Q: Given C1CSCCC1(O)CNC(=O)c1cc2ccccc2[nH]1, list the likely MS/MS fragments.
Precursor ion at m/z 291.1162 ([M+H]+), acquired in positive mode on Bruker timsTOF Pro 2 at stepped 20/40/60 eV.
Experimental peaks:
large (above 30% of base peak): 144.045 [C9H6NO+]. medium (5-30%): 273.107 [C15H17N2OS+]	113.043 [C6H9S+]	89.038. small (below 5%): 237.014	144.140.
